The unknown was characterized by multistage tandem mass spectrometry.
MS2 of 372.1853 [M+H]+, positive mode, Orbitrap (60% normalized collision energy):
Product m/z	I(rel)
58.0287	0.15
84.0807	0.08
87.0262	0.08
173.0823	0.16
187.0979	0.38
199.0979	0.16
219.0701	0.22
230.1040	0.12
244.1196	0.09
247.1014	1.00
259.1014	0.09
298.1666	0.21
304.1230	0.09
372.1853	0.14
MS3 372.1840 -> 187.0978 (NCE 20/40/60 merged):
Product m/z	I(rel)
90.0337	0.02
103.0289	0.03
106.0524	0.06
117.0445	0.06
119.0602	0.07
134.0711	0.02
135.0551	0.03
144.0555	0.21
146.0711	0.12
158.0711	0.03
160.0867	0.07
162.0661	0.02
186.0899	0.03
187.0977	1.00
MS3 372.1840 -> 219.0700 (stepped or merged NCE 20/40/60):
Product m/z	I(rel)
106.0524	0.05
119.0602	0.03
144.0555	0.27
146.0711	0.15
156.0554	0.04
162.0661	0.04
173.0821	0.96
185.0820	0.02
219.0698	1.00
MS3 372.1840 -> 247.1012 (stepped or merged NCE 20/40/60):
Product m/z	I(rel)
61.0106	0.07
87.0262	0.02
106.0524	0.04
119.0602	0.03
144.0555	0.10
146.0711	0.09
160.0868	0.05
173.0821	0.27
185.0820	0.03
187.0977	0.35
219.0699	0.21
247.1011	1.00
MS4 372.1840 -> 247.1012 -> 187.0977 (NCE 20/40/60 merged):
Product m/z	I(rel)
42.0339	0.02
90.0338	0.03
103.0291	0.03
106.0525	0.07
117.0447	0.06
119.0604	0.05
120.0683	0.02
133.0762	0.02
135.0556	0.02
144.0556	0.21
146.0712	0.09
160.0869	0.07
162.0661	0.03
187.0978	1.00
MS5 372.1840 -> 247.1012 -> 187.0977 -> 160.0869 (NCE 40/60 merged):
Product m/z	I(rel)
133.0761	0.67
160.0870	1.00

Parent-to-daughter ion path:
C19H26N5OS+ -(C9H15NOS)-> C10H11N4+
C19H26N5OS+ -(C9H15NO)-> C10H11N4S+
C19H26N5OS+ -(C7H11NO)-> C12H15N4S+ -(C2H4S)-> C10H11N4+ -(CHN)-> C9H10N3+
Formula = C19H25N5OS
Smiles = O=C(Cn1ccnc1-c1ccnc(N2CCSCC2)c1)NC1CCCC1
